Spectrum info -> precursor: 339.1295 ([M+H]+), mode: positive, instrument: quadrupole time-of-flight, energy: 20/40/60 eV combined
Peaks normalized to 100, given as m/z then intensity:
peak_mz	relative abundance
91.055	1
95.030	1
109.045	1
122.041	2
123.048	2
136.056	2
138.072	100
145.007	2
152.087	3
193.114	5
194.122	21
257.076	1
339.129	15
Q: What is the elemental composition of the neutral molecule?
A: C15H19FN4O2S
Q: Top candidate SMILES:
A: CC1CN(c2cccc(F)c2)CCN1S(=O)(=O)c1cnn(C)c1
